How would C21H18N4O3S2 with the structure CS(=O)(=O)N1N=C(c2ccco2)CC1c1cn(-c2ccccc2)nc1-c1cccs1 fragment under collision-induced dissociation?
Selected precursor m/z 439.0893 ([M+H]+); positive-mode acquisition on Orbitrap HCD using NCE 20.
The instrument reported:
Peak m/z:
135.0551 213.0324 227.0635 299.1177 303.0946 331.0897 360.1030 411.0825 439.0881
RelativeIntensity:
22 44 203 197 20 68 1000 44 859
